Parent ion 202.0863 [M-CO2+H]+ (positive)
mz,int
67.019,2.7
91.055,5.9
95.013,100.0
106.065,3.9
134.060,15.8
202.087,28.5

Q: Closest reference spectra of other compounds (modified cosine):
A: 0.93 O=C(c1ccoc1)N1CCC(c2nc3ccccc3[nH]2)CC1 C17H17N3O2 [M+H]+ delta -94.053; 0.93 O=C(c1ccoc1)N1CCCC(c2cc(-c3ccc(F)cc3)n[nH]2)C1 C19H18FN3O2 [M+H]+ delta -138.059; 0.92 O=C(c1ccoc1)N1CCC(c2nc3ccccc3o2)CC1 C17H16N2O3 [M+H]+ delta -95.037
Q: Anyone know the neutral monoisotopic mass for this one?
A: 245.0688
Q: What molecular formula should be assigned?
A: C13H11NO4
Q: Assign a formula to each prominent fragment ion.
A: 134.060 C8H8NO+, 106.065 C7H8N+, 95.013 C5H3O2+, 91.055 C7H7+
Q: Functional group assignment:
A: carboxylic acid; amide; benzene ring; furan
Q: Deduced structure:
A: Cc1cc(NC(=O)c2ccoc2)ccc1C(=O)O
Q: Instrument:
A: Bruker timsTOF Pro 2
Q: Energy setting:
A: 20/40/60 eV combined
Q: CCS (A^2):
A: 141.9
